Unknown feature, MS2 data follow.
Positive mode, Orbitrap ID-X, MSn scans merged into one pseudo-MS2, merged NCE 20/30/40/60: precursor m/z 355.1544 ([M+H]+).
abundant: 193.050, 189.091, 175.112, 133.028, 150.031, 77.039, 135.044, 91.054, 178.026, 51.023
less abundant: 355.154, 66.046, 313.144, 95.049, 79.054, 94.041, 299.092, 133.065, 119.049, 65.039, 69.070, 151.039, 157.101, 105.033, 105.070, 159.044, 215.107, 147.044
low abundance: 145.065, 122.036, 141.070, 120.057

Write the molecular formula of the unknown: C21H22O5
Substance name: Licochalcone D
Output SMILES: COc1c(C=CC(=O)c2ccc(O)c(CC=C(C)C)c2)ccc(O)c1O
In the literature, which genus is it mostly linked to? Glycyrrhiza
